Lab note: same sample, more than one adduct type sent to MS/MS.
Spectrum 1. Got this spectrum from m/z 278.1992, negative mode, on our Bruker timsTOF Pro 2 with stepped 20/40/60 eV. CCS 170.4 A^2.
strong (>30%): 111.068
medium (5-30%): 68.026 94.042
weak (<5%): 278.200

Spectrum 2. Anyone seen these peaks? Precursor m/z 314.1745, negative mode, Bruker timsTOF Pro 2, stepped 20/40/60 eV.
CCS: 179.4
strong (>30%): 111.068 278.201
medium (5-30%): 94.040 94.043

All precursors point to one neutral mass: 279.2065 from 278.1992 as [M-H]-, 279.2051 from 314.1745 as [M+Cl]-.
Suggest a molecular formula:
C14H25N5O
Give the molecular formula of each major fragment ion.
from the [M+Cl]- precursor, 278.201 C14H24N5O-; 111.068 C4H7N4-; 94.040 C4H4N3-
Structure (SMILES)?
CC(CCC1CCCC1)NC(=O)NC(C)c1nc[nH]n1
